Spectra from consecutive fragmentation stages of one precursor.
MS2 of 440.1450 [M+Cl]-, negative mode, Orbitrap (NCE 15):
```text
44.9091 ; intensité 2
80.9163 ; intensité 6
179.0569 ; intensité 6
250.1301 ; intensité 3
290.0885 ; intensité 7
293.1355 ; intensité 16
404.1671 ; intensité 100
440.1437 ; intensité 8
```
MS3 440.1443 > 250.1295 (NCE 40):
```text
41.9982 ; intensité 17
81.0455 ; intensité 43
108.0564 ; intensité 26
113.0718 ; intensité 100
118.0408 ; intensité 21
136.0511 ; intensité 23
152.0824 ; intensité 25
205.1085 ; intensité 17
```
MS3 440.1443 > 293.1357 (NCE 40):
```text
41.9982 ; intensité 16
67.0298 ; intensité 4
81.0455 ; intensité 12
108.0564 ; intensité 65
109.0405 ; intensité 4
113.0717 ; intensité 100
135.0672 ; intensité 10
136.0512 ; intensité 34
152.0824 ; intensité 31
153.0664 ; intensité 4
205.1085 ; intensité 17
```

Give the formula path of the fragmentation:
C17H23ClN7O5- -(C6H7ClN2O3)-> C11H16N5O2-
C17H23ClN7O5- -(C5H6ClNO2)-> C12H17N6O3-
Which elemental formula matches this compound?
C17H23N7O5
Common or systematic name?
Taltirelin
Structure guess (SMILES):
CN1C(=O)CC(C(=O)NC(Cc2cnc[nH]2)C(=O)N2CCCC2C(N)=O)NC1=O
